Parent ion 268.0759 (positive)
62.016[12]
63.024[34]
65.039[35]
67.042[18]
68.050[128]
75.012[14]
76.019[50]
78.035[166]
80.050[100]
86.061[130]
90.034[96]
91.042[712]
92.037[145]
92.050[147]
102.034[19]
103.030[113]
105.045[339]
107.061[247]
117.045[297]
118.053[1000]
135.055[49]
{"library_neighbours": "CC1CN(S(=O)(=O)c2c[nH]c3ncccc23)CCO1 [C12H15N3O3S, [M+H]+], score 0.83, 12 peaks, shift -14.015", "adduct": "[M+H]+", "formula": "C11H13N3O3S", "groups": "alcohol, nitrile, sulfonamide, pyridine, pyrrolidine", "name": "5-{[(3R)-3-hydroxypyrrolidin-1-yl]sulfonyl}-2-methylpyridine-3-carbonitrile", "smiles": "Cc1ncc(S(=O)(=O)N2CCC(O)C2)cc1C#N", "instrument": "Bruker timsTOF Pro 2", "collision_energy": "60 eV", "ccs": "161.3"}
